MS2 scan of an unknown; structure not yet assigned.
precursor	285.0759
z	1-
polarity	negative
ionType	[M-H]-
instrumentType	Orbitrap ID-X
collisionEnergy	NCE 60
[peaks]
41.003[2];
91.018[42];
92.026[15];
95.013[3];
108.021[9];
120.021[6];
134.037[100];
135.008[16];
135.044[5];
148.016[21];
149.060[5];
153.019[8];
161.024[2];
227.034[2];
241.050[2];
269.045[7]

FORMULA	C16H14O5
SMILES	COc1cc(C=CC(=O)c2ccc(O)cc2O)ccc1O
NAME	Homobutein
MAIN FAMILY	Fabaceae
